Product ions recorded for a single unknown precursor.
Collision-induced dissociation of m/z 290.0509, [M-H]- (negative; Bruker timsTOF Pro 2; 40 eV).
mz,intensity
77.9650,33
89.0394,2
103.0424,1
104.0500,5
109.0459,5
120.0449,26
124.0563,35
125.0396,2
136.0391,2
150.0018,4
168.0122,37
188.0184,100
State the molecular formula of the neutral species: C11H14FNO5S
Assigned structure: CC(O)(CNS(=O)(=O)c1cccc(C)c1F)C(=O)O
